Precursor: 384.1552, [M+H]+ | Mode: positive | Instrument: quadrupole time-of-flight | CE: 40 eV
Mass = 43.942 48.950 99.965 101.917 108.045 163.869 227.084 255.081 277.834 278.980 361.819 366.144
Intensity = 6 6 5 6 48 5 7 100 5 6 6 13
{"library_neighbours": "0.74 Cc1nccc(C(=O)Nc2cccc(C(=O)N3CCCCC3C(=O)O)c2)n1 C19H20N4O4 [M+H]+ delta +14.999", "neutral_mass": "383.1481", "candidate_formulas": "C20H21N3O5 (-0.5 ppm), C12H23ClF5N5O (-8.4 ppm), C15H27ClFN3O3S (+8.8 ppm); 100 CHNOPSFCl formulas within 10 ppm", "formula": "C20H21N3O5", "smiles": "COc1ccnc(C(=O)Nc2ccc(C(=O)N3CCC(C(=O)O)CC3)cc2)c1", "name": "1-[4-(4-methoxypyridine-2-amido)benzoyl]piperidine-4-carboxylic acid"}
